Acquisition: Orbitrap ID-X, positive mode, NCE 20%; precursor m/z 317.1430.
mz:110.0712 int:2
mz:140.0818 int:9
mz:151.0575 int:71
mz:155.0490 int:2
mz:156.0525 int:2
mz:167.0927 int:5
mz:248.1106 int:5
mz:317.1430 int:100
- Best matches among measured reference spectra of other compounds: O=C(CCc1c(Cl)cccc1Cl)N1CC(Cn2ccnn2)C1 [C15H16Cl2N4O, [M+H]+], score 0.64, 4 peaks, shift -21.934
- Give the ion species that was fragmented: [M+H]+
- Possible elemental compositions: C16H20N4OS (-0.2 ppm), C12H23ClF2N2O3 (-2.5 ppm), C11H20F4N4S (+3.9 ppm), C14H27Cl2FO2 (-4.7 ppm); 23 CHNOPSFCl formulas within 5 ppm
- Suggest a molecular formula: C16H20N4OS
- Rings/DBs: 9
- Write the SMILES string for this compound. O=C(N1CC(Cn2cncn2)C1)C1(c2cccs2)CCCC1
